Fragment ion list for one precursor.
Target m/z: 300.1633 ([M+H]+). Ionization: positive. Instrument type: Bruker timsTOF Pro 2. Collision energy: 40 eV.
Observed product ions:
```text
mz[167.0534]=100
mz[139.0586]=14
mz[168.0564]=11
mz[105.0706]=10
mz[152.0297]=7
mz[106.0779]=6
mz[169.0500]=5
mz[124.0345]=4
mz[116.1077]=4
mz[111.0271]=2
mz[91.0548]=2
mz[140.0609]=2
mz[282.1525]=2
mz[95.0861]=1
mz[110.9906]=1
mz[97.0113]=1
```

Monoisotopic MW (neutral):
299.1555
Looking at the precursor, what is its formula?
C15H26NO3S+
What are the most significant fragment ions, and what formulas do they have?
167.0534 C9H11OS+, 152.0297 C8H8OS+, 139.0586 C8H11S+, 124.0345 C7H8S+, 116.1077 C6H14NO+
Propose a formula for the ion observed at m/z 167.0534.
C9H11OS+
Interpret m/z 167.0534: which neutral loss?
C6H15NO2
MolecularFormula:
C15H25NO3S
double_bond_equivalents:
4
Predicted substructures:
amide; alcohol; thiophene
Write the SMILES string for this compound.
CN(CC(C)(CO)CO)C(=O)c1ccc(C(C)(C)C)s1
